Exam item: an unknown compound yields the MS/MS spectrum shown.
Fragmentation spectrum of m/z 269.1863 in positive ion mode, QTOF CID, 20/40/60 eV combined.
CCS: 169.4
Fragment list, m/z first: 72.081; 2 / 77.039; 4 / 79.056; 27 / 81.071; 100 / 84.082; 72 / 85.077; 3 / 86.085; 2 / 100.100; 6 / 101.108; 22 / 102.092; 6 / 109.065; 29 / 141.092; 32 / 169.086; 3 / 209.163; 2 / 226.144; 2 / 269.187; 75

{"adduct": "[M+H]+", "fragments": "141.092 C8H13O2+; 109.065 C7H9O+; 101.108 C5H13N2+; 100.100 C5H12N2+; 84.082 C5H10N+; 81.071 C6H9+; 79.056 C6H7+; 77.039 C6H5+", "formula": "C14H24N2O3", "groups": "ester; amide; methoxy; tertiary amine", "smiles": "C1(C(=O)N2CC(N(C)C)C2)CCC(C(=O)OC)CC1", "name": "methyl (1r,4r)-4-[3-(dimethylamino)azetidine-1-carbonyl]cyclohexane-1-carboxylate"}
